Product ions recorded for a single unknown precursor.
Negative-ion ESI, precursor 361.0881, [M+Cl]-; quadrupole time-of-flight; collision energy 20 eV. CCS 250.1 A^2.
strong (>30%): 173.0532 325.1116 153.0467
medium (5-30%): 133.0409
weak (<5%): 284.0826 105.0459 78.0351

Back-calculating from [M+Cl]-, 361.0881 - 34.9694 yields a neutral mass of 326.1187 Da.
Candidates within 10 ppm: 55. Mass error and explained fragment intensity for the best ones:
C10H15FN10S +0.3 ppm, 100%
C18H19N2O2P +0.9 ppm, 100%
C14H16F2N4O3 -1.1 ppm, 100%
C17H15FN4O2 +2.4 ppm, 100%
Coverage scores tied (C14H16F2N4O3, C10H15FN10S); formula set to C14H16F2N4O3 (-1.1 ppm, RDBE 8).
Annotated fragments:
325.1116 C14H15F2N4O3-, loss of hydrogen chloride (ClH)
173.0532 C7H7F2N2O-, loss of C7H9ClN2O2
153.0467 C7H6FN2O-, loss of C7H10ClFN2O2
133.0409 C7H5N2O-, loss of C7H11ClF2N2O2
Q: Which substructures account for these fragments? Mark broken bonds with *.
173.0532 *Nc1cccnc1OCC(F)F
Conclusion: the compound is CCc1onc(C)c1NC(=O)Nc1cccnc1OCC(F)F, formula C14H16F2N4O3.
